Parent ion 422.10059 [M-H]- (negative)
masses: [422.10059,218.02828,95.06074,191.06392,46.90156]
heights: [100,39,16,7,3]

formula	C19H22FN3O3S2
fragments	191.06392 C10H11N2S-
rdbe	10
groups	sulfonamide, benzene ring, thiophene, pyrazole, aryl fluoride
smiles	CCOc1ccc(S(=O)(=O)NCC(c2ccsc2)n2nc(C)cc2C)cc1F
instrument	Orbitrap ID-X
collision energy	NCE 20
